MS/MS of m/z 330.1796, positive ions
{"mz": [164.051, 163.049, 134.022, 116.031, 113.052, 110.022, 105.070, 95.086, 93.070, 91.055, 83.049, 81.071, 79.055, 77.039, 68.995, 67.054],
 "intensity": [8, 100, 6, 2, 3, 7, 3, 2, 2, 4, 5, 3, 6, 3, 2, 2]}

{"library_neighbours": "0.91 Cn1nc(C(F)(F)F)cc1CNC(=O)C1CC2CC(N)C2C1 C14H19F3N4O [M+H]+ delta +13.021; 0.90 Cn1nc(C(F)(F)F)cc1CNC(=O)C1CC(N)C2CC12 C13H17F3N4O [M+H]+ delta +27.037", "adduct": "[M+H]+", "candidate_formulas": "C11H28N3O6P (+2.3 ppm), C16H22F3N3O (+2.5 ppm), C10H27N5O5S (-2.9 ppm), C13H26F3N3OS (-7.7 ppm); 33 CHNOPSFCl formulas within 10 ppm", "formula": "C16H22F3N3O", "smiles": "Cn1cc(CNC2C3CCOC3C23CCCC3)c(C(F)(F)F)n1", "instrument": "Bruker timsTOF Pro 2", "collision_energy": "60 eV", "ccs": "171.9"}
